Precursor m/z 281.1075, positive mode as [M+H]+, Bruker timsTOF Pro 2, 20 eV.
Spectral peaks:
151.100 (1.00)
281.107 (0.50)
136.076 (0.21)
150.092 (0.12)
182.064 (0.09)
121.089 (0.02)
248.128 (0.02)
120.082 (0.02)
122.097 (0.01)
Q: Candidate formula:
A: C12H16N4O2S
Q: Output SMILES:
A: COc1c(C)cnc(CSc2n[nH]c(=O)n2C)c1C
Q: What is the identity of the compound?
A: 3-{[(4-methoxy-3,5-dimethylpyridin-2-yl)methyl]sulfanyl}-4-methyl-4,5-dihydro-1H-1,2,4-triazol-5-one
